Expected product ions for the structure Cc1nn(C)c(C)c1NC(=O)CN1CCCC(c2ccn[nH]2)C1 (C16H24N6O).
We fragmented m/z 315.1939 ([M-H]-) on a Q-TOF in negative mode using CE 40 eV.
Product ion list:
(93.044,4)
(121.077,100)
(132.056,3)
(133.040,4)
(133.065,3)
(133.079,4)
(134.074,6)
(136.051,42)
(150.105,9)
(164.117,5)
(181.110,75)
(190.107,3)
(193.110,3)
(315.190,3)
